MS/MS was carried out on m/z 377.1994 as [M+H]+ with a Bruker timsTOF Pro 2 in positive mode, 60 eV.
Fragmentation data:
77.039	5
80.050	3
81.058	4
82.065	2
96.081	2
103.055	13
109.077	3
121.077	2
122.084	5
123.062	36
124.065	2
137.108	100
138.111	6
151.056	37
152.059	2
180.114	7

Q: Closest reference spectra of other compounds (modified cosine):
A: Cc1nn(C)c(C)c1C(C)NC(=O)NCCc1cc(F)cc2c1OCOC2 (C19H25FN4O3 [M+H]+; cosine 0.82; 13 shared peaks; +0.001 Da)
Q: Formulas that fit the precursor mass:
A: C19H25FN4O3 (+2.8 ppm), C10H30FN8O2PS (-3.4 ppm), C13H26FN8O2P (+5.5 ppm), C22H24N4O2 (+5.8 ppm), C14H23F3N8O (-6.8 ppm); 69 CHNOPSFCl formulas within 10 ppm
Q: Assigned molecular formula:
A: C19H25FN4O3
Q: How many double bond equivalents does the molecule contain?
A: 9
Q: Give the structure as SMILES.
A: Cc1nn(C)c(C)c1CCNC(=O)NCCc1cc(F)cc2c1OCOC2
Q: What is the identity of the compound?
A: 1-[2-(6-fluoro-2,4-dihydro-1,3-benzodioxin-8-yl)ethyl]-3-[2-(1,3,5-trimethyl-1H-pyrazol-4-yl)ethyl]urea
